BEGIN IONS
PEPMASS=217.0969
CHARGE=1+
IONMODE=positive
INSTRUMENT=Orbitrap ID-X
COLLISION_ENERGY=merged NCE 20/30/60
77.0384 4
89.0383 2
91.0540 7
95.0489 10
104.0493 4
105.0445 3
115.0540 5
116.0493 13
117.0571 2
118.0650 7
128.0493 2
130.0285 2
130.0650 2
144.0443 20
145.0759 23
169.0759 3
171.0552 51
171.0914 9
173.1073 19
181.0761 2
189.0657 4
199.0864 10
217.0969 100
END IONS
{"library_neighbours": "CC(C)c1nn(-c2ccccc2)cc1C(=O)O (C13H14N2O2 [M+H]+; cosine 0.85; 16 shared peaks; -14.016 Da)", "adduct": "[M+H]+", "formula": "C12H12N2O2", "fragments": "199.0864 C12H11N2O+, 189.0657 C10H9N2O2+, 173.1073 C11H13N2+, 171.0914 C11H11N2+, 171.0552 C10H7N2O+, 145.0759 C9H9N2+, 77.0384 C6H5+", "smiles": "CCn1ncc(C(=O)O)c1-c1ccccc1", "name": "1-ethyl-5-phenyl-1H-pyrazole-4-carboxylic acid"}
